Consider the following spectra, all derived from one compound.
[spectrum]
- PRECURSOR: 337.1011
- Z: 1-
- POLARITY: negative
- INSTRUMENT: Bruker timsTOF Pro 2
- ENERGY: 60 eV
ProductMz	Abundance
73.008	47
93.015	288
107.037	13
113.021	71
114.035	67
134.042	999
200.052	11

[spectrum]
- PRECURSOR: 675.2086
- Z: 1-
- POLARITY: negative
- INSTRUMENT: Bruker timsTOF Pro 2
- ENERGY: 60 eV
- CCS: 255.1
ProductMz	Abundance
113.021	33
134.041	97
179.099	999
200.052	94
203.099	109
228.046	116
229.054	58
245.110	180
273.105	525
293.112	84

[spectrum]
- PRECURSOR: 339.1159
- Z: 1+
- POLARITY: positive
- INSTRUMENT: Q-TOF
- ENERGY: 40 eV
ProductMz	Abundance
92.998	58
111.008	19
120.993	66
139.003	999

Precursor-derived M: 338.1084 from 337.1011 as [M-H]-, 338.1079 from 675.2086 as [2M-H]-, 338.1086 from 339.1159 as [M+H]+.
{"formula": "C16H16F2N2O4", "fragments": "from the [M-H]- precursor, 113.021 C6H3F2-, 93.015 C6H2F-, 73.008 C6H-", "smiles": "C(NC(=O)c1cc(C(=O)O)co1)C(c1c(F)cccc1F)N(C)C"}
